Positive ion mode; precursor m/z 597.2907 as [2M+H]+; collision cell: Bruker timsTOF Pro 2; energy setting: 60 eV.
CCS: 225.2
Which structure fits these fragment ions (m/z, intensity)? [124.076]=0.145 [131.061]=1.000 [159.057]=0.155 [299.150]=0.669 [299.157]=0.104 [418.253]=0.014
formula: C16H18N4O2
fragments: 299.150 C16H19N4O2+, 159.057 C9H7N2O+, 131.061 C8H7N2+, 124.076 C7H10NO+
smiles: Cc1onc(C)c1CCNC(=O)Cc1c[nH]c2ncccc12
